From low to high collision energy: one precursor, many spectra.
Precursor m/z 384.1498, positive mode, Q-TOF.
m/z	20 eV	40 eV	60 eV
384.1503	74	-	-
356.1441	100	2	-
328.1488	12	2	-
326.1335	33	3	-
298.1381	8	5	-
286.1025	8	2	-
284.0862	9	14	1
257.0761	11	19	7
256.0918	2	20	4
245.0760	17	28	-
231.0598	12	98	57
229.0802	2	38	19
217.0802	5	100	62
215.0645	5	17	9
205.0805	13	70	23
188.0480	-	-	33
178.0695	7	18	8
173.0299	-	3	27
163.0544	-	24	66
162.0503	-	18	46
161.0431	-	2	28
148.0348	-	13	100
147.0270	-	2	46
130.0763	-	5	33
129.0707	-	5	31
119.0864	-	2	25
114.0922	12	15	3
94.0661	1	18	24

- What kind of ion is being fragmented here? [M+H]+
- What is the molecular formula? C19H21N5O2S
- Structure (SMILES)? C1OCC1(C)Cn1cc(C(=O)Nc2nc(-c3ccc(C)c(C)c3)cs2)nn1
- Which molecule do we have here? N-[4-(3,4-dimethylphenyl)-1,3-thiazol-2-yl]-1-[(3-methyloxetan-3-yl)methyl]-1H-1,2,3-triazole-4-carboxamide
